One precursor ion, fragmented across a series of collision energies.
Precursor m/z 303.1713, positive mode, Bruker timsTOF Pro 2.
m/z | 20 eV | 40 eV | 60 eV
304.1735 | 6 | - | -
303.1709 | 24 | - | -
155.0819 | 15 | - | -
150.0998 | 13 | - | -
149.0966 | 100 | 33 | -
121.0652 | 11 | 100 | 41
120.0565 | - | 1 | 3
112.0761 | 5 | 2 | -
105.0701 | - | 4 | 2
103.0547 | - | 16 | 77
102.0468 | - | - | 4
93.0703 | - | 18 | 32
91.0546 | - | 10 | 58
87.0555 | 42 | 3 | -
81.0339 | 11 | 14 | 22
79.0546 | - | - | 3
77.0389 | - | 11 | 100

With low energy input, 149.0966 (C10H13O+) is the prominent product ion; with high energy input, 77.0389 (C6H5+) is.
1. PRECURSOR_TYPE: [M+H]+
2. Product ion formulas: 155.0819 C7H11N2O2+; 149.0966 C10H13O+; 121.0652 C8H9O+; 103.0547 C8H7+; 93.0703 C7H9+; 91.0546 C7H7+; 87.0555 C3H7N2O+; 81.0339 C5H5O+
3. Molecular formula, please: C17H22N2O3
4. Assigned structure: CCOc1cccc(C(C)NC(=O)N(C)Cc2ccco2)c1
